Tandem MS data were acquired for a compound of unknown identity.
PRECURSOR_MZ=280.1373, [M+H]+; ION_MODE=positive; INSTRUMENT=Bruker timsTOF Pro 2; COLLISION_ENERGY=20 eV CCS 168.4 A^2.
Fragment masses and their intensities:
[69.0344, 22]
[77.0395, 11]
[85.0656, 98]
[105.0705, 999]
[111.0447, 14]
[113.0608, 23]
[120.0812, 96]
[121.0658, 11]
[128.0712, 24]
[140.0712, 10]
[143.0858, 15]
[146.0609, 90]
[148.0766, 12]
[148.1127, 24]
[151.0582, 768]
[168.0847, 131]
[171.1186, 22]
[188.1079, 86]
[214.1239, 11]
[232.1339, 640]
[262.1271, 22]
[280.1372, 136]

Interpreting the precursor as [M+H]+ gives M = 280.1373 - 1.0073, i.e. 279.1300 Da.
Candidates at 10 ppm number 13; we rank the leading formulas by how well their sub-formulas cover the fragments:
C15H21NO2S +2.6 ppm, 94%
C8H18FN7OS +8.1 ppm, 71%
C10H16F3N5O -2.4 ppm, 40%
C13H15F2N5 +1.7 ppm, 36%
C7H17F4N5O2 -6.5 ppm, 36%
Fragments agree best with C15H21NO2S, which has 6 rings plus double bonds and a +2.6 ppm error.
Breaking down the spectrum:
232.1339 C14H18NO2+, loss of methanethiol (CH4S)
168.0847 C9H14NS+, loss of C6H8O2
151.0582 C9H11S+, loss of C6H11NO2
105.0705 C8H9+, loss of C7H13NO2S
85.0656 C5H9O+, loss of C10H13NOS
Structural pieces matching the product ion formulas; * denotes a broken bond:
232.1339 *Cc1cccc(CNC(=O)C2CCOC2C)c1
168.0847 *NCc1cccc(CSC)c1
151.0582 *Cc1cccc(CSC)c1
105.0705 *Cc1cccc(C*)c1
Annotation: CSCc1cccc(CNC(=O)C2CCOC2C)c1, C15H21NO2S
